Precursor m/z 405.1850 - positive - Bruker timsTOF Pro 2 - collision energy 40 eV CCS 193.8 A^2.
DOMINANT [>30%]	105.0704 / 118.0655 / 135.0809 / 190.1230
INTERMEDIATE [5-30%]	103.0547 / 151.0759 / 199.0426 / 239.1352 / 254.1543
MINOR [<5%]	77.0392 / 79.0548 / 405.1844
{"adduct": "[M+H]+", "formula": "C21H28N2O4S", "smiles": "COc1cc(C)c(S(=O)(=O)NCc2ccccc2CN2CCC(O)C2)c(C)c1"}
